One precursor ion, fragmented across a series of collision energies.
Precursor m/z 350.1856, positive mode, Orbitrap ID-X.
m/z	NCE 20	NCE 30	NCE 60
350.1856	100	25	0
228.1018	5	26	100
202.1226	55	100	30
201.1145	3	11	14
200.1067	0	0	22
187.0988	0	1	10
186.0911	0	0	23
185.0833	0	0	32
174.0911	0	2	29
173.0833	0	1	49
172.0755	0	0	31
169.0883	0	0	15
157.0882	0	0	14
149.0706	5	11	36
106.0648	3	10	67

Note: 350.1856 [C21H24N3O2+] is the top peak at low CE, replaced by 228.1018 [C14H14NO2+] once the energy is high.
{"adduct": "[M+H]+", "fragments": "228.1018 C14H14NO2+; 202.1226 C13H16NO+; 201.1145 C13H15NO+; 200.1067 C13H14NO+; 187.0988 C12H13NO+; 186.0911 C12H12NO+; 185.0833 C12H11NO+; 174.0911 C11H12NO+", "formula": "C21H23N3O2", "smiles": "CCn1cc(-c2ccc(OC)cc2)cc1C(=O)NC(C)c1cccnc1", "name": "1-ETHYL-4-(4-METHOXYPHENYL)-N-[1-(PYRIDIN-3-YL)ETHYL]-1H-PYRROLE-2-CARBOXAMIDE"}
